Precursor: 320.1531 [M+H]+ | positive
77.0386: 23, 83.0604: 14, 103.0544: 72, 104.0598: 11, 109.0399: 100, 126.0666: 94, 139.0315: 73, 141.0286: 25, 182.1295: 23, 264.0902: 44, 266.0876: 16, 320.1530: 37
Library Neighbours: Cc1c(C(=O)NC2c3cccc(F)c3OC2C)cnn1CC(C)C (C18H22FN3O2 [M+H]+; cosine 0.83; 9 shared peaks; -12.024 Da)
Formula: C17H22ClN3O
Neutral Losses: C4H8 (butene) to 264.0902
Smiles: Cc1c(C(=O)NC(C)c2cccc(Cl)c2)cnn1C(C)(C)C
Name: 1-tert-butyl-N-[1-(3-chlorophenyl)ethyl]-5-methyl-1H-pyrazole-4-carboxamide
Instrument: Bruker timsTOF Pro 2
Collision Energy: stepped 20/40/60 eV
Ccs: 182.1
